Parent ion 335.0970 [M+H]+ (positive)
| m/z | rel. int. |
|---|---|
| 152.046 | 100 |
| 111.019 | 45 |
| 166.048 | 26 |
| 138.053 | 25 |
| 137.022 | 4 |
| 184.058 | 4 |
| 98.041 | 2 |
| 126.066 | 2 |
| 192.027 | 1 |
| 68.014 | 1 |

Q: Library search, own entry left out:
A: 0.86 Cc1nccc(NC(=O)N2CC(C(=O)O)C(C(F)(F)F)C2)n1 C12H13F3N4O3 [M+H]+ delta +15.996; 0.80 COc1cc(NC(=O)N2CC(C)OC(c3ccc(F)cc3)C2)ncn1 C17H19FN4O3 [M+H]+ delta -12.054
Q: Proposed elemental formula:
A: C12H13F3N4O4
Q: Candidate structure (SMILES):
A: n1cnc(OC)cc1NC(=O)N1CC(C(=O)O)C(C(F)(F)F)C1
Q: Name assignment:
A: (3S,4S)-1-[(6-methoxypyrimidin-4-yl)carbamoyl]-4-(trifluoromethyl)pyrrolidine-3-carboxylic acid
Q: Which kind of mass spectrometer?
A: Bruker timsTOF Pro 2
Q: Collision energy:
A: 40 eV
Q: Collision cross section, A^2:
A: 171.6
